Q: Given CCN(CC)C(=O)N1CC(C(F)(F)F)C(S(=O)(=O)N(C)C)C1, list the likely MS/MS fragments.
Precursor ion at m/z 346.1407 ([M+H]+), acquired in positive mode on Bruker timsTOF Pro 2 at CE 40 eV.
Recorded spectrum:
strong (>30%): 166.0844 100.0763 72.0448
medium (5-30%): 209.0908 164.0324
weak (<5%): 301.0836 237.1208 144.0267 109.0261
CCS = 167.0
